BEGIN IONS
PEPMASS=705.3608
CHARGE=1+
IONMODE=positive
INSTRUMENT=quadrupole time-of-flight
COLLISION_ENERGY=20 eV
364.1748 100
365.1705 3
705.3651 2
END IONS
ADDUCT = [2M+Na]+
FORMULA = C18H23N5O2
PRECURSOR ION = C36H46N10NaO4+
FRAGMENTS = 364.1748 C18H23N5NaO2+
RDBE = 10
